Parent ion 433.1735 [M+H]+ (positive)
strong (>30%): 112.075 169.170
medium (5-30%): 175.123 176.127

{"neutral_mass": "432.1672", "candidate_formulas": "C20H24F4N2O4 (-2.3 ppm), C20H24N4O7 (+4.0 ppm), C31H25Cl (+4.0 ppm), C18H32ClF2O5P (+4.2 ppm); 94 CHNOPSFCl formulas within 5 ppm", "formula": "C20H24F4N2O4", "precursor_ion": "C20H25F4N2O4+", "groups": "amide, ketone, carbamate, benzene ring, piperidine, trifluoromethyl, aryl fluoride", "smiles": "C(C)(C)(C)OC(=O)N1CCC(C(=O)NCC(=O)c2ccc(F)c(C(F)(F)F)c2)CC1", "instrument": "Orbitrap ID-X", "collision_energy": "NCE 30"}
